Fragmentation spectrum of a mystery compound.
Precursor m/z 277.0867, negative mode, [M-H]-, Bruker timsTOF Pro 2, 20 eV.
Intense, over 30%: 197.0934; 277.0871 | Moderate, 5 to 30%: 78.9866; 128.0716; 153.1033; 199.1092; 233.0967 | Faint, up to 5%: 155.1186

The [M-H]- assignment implies a neutral mass of 277.0867 + 1.0073 = 278.0940 Da.
There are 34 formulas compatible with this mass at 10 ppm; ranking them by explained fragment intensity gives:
C10H18N2O5S +1.2 ppm, 100%
C9H16FN4O3P -1.5 ppm, 100%
C6H17F2N4O4P -5.7 ppm, 92%
C8H15FN6O2S -7.7 ppm, 75%
Fragment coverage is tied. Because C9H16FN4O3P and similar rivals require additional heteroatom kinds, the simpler C10H18N2O5S is chosen (+1.2 ppm; RDBE 3).
Fragment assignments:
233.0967 C9H17N2O3S-, loss of carbon dioxide (CO2)
199.1092 C9H15N2O3-, loss of CH2O2S
197.0934 C9H13N2O3-, loss of CH4O2S
128.0716 C6H10NO2-, loss of C4H7NO3S
78.9866 CH3O2S-, loss of C9H14N2O3
Cleaved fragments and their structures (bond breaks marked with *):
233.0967 *C1(C)CCN(C(=O)CN(C)S(C)(=O)=O)C1
199.1092 *N(C)CC(=O)N1CCC(C)(C(=O)O)C1
197.0934 *N(C)CC(=O)N1CCC(C)(C(=O)O)C1
128.0716 *N1CCC(C)(C(=O)O)C1
The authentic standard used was 3-methyl-1-[2-(N-methylmethanesulfonamido)acetyl]pyrrolidine-3-carboxylic acid, C10H18N2O5S, SMILES O=S(C)(=O)N(C)CC(=O)N1CCC(C)(C(=O)O)C1.
